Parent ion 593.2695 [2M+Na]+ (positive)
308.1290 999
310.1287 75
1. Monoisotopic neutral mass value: 285.1399
2. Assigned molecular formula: C14H23NO3S
3. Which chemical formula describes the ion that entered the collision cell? C28H46N2NaO6S2+
4. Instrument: Bruker timsTOF Pro 2
5. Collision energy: 40 eV
6. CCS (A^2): 258.8
